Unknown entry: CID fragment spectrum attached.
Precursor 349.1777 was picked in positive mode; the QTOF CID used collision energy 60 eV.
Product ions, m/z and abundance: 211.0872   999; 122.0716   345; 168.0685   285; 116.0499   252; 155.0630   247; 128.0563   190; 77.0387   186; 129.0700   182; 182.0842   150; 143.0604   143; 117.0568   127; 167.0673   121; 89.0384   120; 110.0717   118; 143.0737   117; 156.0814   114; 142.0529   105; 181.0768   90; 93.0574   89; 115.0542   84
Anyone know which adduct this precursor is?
[M+H]+
Composition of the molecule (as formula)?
C19H20N6O
Translate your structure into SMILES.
O=C(NCc1nnc2n1CCC2)c1cc(C2CC2)nn1-c1ccccc1
